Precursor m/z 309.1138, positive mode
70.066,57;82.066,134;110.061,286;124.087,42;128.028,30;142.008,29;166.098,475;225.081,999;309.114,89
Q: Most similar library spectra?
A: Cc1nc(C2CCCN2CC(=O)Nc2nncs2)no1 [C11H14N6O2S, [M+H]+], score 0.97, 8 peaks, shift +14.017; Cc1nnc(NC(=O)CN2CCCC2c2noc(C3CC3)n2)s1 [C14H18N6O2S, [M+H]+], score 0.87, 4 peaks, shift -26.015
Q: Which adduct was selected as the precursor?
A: [M+H]+
Q: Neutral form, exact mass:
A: 308.1055
Q: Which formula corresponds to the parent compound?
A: C12H16N6O2S
Q: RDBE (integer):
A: 8
Q: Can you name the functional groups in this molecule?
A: amide, tertiary amine, pyrrolidine
Q: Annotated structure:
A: Cc1nc(C2CCCN2CC(=O)Nc2nnc(C)s2)no1
Q: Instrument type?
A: Bruker timsTOF Pro 2
Q: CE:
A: 20/40/60 eV combined
Q: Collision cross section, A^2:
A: 169.7
